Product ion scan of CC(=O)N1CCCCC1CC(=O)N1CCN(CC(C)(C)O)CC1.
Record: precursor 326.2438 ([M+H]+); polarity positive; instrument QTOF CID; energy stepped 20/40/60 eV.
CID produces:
[84.081, 100] C5H10N+,[126.092, 70] C7H12NO+,[168.103, 90] C9H14NO2+,[326.244, 46] C17H32N3O3+.
Ion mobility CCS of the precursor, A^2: 173.3
